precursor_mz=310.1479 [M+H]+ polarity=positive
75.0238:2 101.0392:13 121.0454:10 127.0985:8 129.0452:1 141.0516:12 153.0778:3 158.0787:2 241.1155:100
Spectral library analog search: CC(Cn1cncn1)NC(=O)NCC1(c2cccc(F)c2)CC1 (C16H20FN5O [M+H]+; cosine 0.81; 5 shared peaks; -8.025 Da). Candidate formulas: C14H17F2N5O (+1.6 ppm), C11H18F3N5O2 (-2.1 ppm), C16H23NO3S (+2.5 ppm); 25 CHNOPSFCl formulas within 10 ppm. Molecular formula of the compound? C14H17F2N5O. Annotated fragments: 241.1155 C12H15F2N2O+, 141.0516 C8H7F2+, 127.0985 C5H11N4+, 121.0454 C8H6F+. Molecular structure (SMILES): CC(Cn1cncn1)NC(=O)NCCc1cc(F)ccc1F. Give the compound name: 1-[2-(2,5-difluorophenyl)ethyl]-3-[1-(1H-1,2,4-triazol-1-yl)propan-2-yl]urea. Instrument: Bruker timsTOF Pro 2. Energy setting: 20/40/60 eV combined. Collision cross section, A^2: 163.0.
